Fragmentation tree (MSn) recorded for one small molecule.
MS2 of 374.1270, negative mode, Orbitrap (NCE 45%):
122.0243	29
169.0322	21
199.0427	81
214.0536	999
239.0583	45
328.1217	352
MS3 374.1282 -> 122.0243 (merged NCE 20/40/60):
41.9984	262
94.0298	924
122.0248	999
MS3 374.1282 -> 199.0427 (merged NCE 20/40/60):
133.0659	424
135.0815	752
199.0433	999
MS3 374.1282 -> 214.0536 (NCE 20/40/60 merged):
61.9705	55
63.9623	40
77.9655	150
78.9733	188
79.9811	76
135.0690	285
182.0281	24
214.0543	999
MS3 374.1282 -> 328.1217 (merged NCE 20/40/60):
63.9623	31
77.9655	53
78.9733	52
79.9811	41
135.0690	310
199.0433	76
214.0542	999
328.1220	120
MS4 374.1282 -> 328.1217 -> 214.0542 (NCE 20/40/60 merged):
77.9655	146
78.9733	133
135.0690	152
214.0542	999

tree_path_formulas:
C16H24NO7S- -(C7H13NO4)-> C9H11O3S-
C16H24NO7S- -(C7H12O4)-> C9H12NO3S-
C16H24NO7S- -(CH2O2)-> C15H22NO5S- -(C6H10O2)-> C9H12NO3S-
ADDUCT: [M+HCOO]-
FORMULA: C15H23NO5S
SMILES: COc1cc(C)c(C)cc1S(=O)(=O)NCC1(O)CCOCC1
